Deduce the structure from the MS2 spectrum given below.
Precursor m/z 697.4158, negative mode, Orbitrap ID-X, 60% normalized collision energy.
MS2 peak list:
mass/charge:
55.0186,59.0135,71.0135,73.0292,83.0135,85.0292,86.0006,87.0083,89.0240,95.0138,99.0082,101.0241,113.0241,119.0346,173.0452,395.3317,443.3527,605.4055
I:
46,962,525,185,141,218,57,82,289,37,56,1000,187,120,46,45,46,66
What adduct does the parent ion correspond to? [M+HCOO]-. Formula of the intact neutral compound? C36H60O10. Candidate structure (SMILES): CC(O)(C(=O)O)C1CCC2(C)C1CCC1(C)C2CCC2C3(C)CCC(O)C(C)(COC4OC(CO)C(O)C(O)C4O)C3CCC21C. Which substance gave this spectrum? Fumihopaside A.
